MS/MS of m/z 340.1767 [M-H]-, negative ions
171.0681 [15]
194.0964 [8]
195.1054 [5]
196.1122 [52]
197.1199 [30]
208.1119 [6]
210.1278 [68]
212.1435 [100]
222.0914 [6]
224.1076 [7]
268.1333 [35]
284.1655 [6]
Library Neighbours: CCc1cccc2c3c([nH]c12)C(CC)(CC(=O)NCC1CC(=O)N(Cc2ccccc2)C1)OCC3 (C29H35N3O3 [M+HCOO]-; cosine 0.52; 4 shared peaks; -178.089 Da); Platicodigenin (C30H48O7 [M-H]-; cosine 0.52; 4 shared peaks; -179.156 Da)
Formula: C18H23N5O2
Fragments: 212.1435 C15H18N-; 210.1278 C15H16N-; 196.1122 C14H14N-
Smiles: N1C(C)=C(C(=O)OCC)C(c2ccc(C(C)(C)C)cc2)n2nnnc21
Instrument: Orbitrap ID-X
Collision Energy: 60% (normalized)
